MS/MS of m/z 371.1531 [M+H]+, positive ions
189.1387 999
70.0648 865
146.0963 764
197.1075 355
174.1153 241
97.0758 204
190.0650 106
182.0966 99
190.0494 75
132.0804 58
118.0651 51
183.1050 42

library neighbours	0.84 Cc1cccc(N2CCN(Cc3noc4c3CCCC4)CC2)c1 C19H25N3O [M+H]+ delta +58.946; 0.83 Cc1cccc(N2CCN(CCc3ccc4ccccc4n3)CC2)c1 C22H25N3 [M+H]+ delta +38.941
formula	C19H22N4O2S
fragments	189.1387 C12H17N2+; 146.0963 C10H12N+; 70.0648 C4H8N+
smiles	c1cccc(N2CCN(CC3=NS(=O)(=O)c4ccccc4N3)CC2)c1C
instrument	Orbitrap ID-X
collision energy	45% (normalized)
